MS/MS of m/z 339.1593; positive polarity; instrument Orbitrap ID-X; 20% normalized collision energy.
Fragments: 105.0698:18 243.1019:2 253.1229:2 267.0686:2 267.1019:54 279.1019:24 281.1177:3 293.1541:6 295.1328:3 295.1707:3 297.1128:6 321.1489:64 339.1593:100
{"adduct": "[M+H-H2O]+", "formula": "C21H24O5", "smiles": "COc1cc(CCc2ccccc2)c(C(=O)O)c2c1CC(C(C)(C)O)O2"}
